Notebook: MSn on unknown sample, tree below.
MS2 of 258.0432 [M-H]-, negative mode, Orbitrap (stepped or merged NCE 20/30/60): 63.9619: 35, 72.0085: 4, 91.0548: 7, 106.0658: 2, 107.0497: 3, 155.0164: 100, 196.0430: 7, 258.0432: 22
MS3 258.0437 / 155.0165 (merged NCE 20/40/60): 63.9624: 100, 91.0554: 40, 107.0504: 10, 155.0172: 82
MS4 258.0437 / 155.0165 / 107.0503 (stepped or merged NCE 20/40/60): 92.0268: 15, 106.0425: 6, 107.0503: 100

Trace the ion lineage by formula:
C10H12NO5S-, minus C3H5NO3 gives C7H7O2S-, minus OS gives C7H7O-
{"formula": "C10H13NO5S", "smiles": "Cc1cccc(S(=O)(=O)NC(CO)C(=O)O)c1"}
